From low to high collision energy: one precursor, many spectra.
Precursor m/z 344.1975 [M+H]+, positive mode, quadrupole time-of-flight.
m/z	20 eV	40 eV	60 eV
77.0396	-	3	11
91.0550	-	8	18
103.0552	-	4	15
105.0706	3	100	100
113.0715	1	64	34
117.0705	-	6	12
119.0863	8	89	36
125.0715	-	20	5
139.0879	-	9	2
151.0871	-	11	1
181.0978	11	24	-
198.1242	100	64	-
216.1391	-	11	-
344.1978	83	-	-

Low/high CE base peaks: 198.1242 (C9H16N3O2+) / 105.0706 (C8H9+).
Which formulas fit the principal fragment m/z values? 216.1391 C14H18NO+, 198.1242 C9H16N3O2+, 181.0978 C9H13N2O2+, 151.0871 C8H11N2O+, 125.0715 C6H9N2O+, 119.0863 C9H11+, 117.0705 C9H9+, 113.0715 C5H9N2O+. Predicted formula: C19H25N3O3. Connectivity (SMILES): CCn1cc(OC2COCC2NC(=O)CCc2ccccc2C)cn1. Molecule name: N-[(3S,4S)-4-[(1-ethyl-1H-pyrazol-4-yl)oxy]oxolan-3-yl]-3-(2-methylphenyl)propanamide.
